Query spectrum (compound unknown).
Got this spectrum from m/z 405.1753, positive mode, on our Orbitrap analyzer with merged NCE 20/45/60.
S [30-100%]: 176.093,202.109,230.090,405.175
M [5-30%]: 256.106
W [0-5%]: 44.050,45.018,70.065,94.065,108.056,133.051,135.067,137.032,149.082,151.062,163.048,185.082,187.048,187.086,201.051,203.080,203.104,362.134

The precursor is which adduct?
[M+H]+
Molecular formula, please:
C18H19F3N8
Give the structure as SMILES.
FC(F)(F)c1cc(N2CCN(c3ncnc4c3ncn4C)CC2)nc(C2CC2)n1
